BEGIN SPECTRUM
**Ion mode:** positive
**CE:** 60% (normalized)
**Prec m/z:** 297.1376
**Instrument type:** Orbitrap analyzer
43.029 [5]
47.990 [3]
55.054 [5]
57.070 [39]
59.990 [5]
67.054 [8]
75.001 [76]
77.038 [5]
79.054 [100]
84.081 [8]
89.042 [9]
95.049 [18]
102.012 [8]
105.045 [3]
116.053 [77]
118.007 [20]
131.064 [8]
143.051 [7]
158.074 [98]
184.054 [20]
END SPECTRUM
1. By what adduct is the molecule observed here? [M+H]+
2. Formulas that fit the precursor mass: C12H22ClFN2O3 (+0.1 ppm), C13H20N4O2S (-1.3 ppm), C15H21ClN2O2 (+3.9 ppm); 13 CHNOPSFCl formulas within 5 ppm
3. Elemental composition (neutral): C13H20N4O2S
4. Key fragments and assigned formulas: 184.054 C7H10N3OS+; 158.074 C6H12N3S+; 102.012 C2H4N3S+; 95.049 C6H7O+; 84.081 C5H10N+; 79.054 C6H7+; 67.054 C5H7+; 57.070 C4H9+
5. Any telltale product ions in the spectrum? 57.070 = butyl cation
6. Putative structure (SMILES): CC(C)(C)c1nsc(NC(=O)NC2C=CC(CO)C2)n1
